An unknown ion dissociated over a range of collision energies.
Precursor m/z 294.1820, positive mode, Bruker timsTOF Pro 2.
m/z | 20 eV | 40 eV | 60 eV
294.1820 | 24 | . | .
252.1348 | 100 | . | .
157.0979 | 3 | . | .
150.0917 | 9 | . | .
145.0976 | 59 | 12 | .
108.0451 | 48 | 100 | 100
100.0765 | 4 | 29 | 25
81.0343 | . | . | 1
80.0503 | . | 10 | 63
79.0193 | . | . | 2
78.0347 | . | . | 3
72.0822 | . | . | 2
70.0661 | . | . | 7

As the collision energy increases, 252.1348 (C12H18N3O3+) gives way to 108.0451 (C6H6NO+) as the dominant ion.
- By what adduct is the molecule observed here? [M+H]+
- Molecular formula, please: C15H23N3O3
- Identity: 4-methyl-N-{[6-(propan-2-yloxy)pyridin-3-yl]methyl}morpholine-2-carboxamide
- Structure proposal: CC(C)Oc1ccc(CNC(=O)C2CN(C)CCO2)cn1
